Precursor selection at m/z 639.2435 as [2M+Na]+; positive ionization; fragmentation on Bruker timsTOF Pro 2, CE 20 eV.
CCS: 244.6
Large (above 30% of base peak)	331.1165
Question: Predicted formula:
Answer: C17H16N4O2
